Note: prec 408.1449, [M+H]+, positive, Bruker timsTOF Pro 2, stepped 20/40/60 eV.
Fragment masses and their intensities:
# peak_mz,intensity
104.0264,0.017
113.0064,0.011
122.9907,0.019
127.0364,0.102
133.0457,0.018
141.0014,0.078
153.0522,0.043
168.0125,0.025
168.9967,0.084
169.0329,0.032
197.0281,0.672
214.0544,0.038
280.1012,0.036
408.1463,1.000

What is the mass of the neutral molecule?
407.1367
Formula:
C21H23F2NO3S
Determine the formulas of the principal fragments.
214.0544 C9H12NO3S+, 197.0281 C9H9O3S+, 168.9967 C7H5O3S+, 153.0522 C9H7F2+, 127.0364 C7H5F2+
Structure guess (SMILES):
CCS(=O)(=O)c1cccc(C(=O)N2CCCCC2Cc2cc(F)ccc2F)c1
